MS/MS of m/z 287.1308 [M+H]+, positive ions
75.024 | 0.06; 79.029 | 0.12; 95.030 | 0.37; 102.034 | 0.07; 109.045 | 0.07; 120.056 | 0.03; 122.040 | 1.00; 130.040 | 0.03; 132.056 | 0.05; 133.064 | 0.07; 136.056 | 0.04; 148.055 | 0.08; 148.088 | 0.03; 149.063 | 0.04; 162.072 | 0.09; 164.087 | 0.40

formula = C15H15FN4O
diagnostic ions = 109.045 = fluorobenzyl
smiles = O=C1C(Nc2cnccn2)CCCN1c1ccccc1F
instrument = Bruker timsTOF Pro 2
collision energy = 60 eV
ccs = 164.5
